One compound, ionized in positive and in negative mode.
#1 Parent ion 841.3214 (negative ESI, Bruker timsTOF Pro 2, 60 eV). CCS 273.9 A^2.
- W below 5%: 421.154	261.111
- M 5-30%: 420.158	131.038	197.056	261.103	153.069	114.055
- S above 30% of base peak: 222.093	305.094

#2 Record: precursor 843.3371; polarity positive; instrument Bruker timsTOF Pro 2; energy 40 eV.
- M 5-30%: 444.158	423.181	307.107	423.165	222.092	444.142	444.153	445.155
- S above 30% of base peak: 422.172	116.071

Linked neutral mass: 421.1643 from 841.3214 as [2M-H]-, 421.1649 from 843.3371 as [2M+H]+
formula	C23H23N3O5
fragments	from the [2M+H]+ precursor, 422.172 C23H24N3O5+; 307.107 C18H15N2O3+; 222.092 C15H12NO+; 116.071 C5H10NO2+
smiles	O=C(O)C1CCCN1C(=O)CNC(=O)C1c2ccccc2C(=O)N1Cc1ccccc1
